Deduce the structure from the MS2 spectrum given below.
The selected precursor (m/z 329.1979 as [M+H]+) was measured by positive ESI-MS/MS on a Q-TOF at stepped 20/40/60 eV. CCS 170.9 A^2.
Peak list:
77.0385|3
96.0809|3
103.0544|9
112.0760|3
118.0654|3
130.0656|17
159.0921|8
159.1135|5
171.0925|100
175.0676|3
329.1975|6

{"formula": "C18H24N4O2", "smiles": "NC(=O)CC1(O)CCCN(Cc2cnc(C)n2-c2ccccc2)C1"}
